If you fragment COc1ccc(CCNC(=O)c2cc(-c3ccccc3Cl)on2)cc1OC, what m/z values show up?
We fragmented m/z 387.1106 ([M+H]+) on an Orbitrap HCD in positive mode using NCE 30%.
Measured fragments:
# mz|relative abundance [%]
150.067|11
165.091|100
226.111|5
